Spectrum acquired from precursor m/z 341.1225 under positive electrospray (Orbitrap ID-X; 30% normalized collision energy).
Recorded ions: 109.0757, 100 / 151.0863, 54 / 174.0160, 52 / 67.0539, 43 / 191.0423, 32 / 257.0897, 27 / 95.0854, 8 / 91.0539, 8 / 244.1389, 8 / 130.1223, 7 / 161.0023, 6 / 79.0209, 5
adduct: [M+H]+
formula: C15H15F3N4O2
smiles: C1CCCC1(NC(=O)c1ccc(C(F)(F)F)nc1)c1noc(C)n1
